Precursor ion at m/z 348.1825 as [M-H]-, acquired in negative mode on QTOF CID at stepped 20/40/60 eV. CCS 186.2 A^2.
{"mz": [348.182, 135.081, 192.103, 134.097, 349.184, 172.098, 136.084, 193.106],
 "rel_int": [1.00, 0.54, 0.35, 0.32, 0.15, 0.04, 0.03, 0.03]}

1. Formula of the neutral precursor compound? C19H27NO5
2. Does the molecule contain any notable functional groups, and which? carboxylic acid, amide, benzene ring
3. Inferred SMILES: CC(C)c1ccccc1OCC(=O)NCC(C(=O)O)C1CCOCC1
